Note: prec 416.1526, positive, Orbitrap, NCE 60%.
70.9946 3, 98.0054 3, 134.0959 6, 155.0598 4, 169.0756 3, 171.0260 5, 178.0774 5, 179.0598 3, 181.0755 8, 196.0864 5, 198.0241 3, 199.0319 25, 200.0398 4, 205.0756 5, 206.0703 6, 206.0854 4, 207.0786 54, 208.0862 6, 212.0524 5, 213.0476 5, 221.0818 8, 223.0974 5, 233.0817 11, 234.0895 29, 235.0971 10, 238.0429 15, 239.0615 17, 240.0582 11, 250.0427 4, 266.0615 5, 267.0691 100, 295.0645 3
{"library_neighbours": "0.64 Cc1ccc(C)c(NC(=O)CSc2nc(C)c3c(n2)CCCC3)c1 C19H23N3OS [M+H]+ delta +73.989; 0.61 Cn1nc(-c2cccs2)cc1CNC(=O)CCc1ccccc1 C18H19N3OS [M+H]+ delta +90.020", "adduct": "[M+H]+", "formula": "C23H21N5OS", "precursor_ion": "C23H22N5OS+", "fragments": "267.0691 C14H11N4S+; 240.0582 C13H10N3S+; 238.0429 C13H8N3S+; 221.0818 C13H9N4+; 199.0319 C11H7N2S+", "smiles": "Cc1ccc(NC(=O)CSc2ccc(-c3ccc(-n4cccn4)cc3)nn2)c(C)c1"}
